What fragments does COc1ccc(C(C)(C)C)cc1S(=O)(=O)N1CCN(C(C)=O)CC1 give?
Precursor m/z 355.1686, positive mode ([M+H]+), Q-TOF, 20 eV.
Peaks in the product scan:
# 30-100%
313.1585,355.1694
# 5-30%
227.0736,315.1560
# 0-5%
149.0382,299.1068,127.0875
